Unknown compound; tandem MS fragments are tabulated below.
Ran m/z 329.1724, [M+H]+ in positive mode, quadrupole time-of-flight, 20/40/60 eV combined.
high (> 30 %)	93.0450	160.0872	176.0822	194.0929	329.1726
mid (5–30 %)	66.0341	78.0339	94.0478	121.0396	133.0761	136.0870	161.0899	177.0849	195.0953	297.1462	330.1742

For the [M+H]+ case the neutral comes to 329.1724 - 1.0073 = 328.1651 Da.
Even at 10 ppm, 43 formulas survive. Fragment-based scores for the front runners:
C8H22ClFN10O +0.2 ppm, 60%
C16H20N6O2 +1.1 ppm, 88%
C13H21FN6O3 -2.4 ppm, 82%
C14H25N4O3P -4.0 ppm, 82%
C13H24N6O2S -9.2 ppm, 84%
Assigned: C16H20N6O2; ppm error +1.1; rings + double bonds 10.
Candidate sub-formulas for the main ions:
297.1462 C15H17N6O+, loss of methanol (CH4O)
194.0929 C9H12N3O2+, loss of C7H9N3
176.0822 C9H10N3O+, loss of C7H11N3O
160.0872 C9H10N3+, loss of C7H11N3O2
93.0450 C5H5N2+, loss of C11H16N4O2
Putative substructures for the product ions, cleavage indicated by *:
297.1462 *C1CC(c2nc(C3CC3)n[nH]2)N(C(=O)c2cnc(C)cn2)C1
194.0929 *C(CN(*)C(=O)c1cnc(C)cn1)OC
93.0450 *c1cnc(C)cn1
Identified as 2-[(2S,4R)-2-(3-cyclopropyl-1H-1,2,4-triazol-5-yl)-4-methoxypyrrolidine-1-carbonyl]-5-methylpyrazine (C16H20N6O2); SMILES: COC1CC(c2nc(C3CC3)n[nH]2)N(C(=O)c2cnc(C)cn2)C1
